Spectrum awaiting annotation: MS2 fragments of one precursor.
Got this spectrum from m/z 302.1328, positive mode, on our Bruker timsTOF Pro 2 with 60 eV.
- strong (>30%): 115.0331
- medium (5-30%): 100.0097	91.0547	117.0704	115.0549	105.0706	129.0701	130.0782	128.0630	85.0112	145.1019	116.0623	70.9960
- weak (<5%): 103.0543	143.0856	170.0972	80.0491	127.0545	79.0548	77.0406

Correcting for [M+H]+, the parent compound comes out at 302.1328 - 1.0073 = 301.1255 Da.
Mass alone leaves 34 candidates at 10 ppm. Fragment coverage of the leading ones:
C8H21ClFN7S +1.2 ppm, 77%
C13H20FN3O2S -1.7 ppm, 99%
C16H19N3OS +2.1 ppm, 97%
C9H16FN9S +7.2 ppm, 94%
C13H23N3OS2 -9.1 ppm, 80%
Tied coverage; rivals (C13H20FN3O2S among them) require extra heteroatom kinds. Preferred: C16H19N3OS, +2.1 ppm, RDBE 9.
Assign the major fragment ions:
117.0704 C9H9+, loss of C7H11N3OS
115.0549 C9H7+, loss of C7H13N3OS
115.0331 C4H7N2S+, loss of C12H13NO
100.0097 C3H4N2S+, loss of C13H16NO
91.0547 C7H7+, loss of C9H13N3OS; benzyl/tropylium
Substructure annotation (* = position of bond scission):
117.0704 *CCCc1ccccc1*
115.0549 *CCCc1ccccc1*
115.0331 *c1snnc1CC
100.0097 *Cc1nnsc1*
All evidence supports C16H19N3OS with the connectivity CCc1nnsc1C(=O)NCC1CCCc2ccccc21.
